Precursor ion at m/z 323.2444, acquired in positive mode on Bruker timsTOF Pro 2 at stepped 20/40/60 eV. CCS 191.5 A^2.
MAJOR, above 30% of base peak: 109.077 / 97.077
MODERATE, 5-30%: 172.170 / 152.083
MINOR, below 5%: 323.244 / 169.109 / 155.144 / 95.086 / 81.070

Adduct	[M+H]+
Formula	C17H30N4O2
Smiles	CCC(CC)C1CC(NC(=O)NCc2cnn(C)c2C)CCO1
Name	3-[(1,5-dimethyl-1H-pyrazol-4-yl)methyl]-1-[2-(pentan-3-yl)oxan-4-yl]urea
